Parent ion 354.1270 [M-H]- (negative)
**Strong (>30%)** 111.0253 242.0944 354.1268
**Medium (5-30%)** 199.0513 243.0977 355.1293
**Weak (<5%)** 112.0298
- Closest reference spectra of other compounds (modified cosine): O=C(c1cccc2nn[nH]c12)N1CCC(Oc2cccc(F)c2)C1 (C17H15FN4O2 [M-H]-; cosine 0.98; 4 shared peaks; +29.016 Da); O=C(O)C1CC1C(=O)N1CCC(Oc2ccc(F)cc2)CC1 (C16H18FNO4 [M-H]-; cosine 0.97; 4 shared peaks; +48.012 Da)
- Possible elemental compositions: C16H19F2N3O4 (-0.2 ppm), C19H18FN3O3 (+3.0 ppm), C15H17N9S (+4.3 ppm), C13H19FN7O2P (+5.9 ppm), C14H24F3N3S2 (-5.9 ppm); 72 CHNOPSFCl formulas within 10 ppm
- Chemical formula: C19H18FN3O3
- Which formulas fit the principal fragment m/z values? 199.0513 C11H7N2O2-, 111.0253 C6H4FO-
- Functional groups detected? amide, benzene ring, pyrimidine, aryl fluoride
- Structural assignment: c1cccc2c(=O)[nH]c(CCC(=O)NCCOc3ccccc3F)nc12
- Instrument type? Bruker timsTOF Pro 2
- Energy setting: 20 eV
- CCS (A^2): 183.8
